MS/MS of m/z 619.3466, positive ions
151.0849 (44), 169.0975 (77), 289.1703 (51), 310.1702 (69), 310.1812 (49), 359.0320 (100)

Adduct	[2M+H]+
Neutral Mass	309.1689
Formula	C15H23N3O4
Fragments	151.0849 C8H11N2O+
Smiles	COC1CC(CC(=O)O)N(C(=O)c2cnn(C(C)(C)C)c2)C1
Instrument	Bruker timsTOF Pro 2
Collision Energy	40 eV
Ccs	234.6
